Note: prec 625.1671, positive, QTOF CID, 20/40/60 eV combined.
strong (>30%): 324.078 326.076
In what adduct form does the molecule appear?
[2M+Na]+
Anyone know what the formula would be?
C14H17ClFNO3
Formula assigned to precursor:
C28H34Cl2F2N2NaO6+
